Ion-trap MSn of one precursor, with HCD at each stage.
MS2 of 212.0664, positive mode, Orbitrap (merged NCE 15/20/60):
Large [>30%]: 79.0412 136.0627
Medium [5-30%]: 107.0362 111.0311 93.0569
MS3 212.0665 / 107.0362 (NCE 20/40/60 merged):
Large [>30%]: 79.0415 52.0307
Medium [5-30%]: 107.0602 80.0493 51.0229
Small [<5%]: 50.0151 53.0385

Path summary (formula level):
C8H10N3O4+, minus C2H5N2O3 gives C6H5NO+
Adduct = [M+H]+
Formula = C8H9N3O4
Class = Pyridinecarboxylic acids and derivatives
Smiles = O=C(NCCO[N+](=O)[O-])c1cccnc1
Name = Nicorandil
